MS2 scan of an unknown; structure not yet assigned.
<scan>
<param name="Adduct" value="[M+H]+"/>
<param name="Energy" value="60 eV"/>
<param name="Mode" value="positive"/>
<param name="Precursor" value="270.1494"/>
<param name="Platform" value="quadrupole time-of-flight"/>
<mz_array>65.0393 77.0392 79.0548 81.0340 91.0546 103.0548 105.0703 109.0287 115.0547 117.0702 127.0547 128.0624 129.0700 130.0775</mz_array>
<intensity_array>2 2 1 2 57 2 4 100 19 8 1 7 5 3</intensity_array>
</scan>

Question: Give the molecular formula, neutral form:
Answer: C17H19NO2
Question: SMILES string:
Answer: Cc1occc1C(=O)N1CCC(Cc2ccccc2)C1
Question: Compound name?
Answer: 3-benzyl-1-(2-methylfuran-3-carbonyl)pyrrolidine
